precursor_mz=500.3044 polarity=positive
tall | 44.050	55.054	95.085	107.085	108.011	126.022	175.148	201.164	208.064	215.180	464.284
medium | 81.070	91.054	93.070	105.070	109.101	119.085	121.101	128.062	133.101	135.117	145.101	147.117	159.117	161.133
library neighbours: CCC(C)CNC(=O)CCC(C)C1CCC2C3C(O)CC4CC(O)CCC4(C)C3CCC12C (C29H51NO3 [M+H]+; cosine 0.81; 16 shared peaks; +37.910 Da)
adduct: [M+H]+
formula: C26H45NO6S
class: Lipids and lipid-like molecules > Steroids and steroid derivatives > Bile acids, alcohols and derivatives
np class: Terpenoids > Steroids > Cholane steroids
smiles: CC(CCC(=O)NCCS(=O)(=O)O)C1CCC2C3C(O)CC4CC(O)CCC4(C)C3CCC12C
main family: Hominidae
instrument: Orbitrap ID-X, MSn scans merged into one pseudo-MS2
collision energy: NCE 20/30/40/60 merged
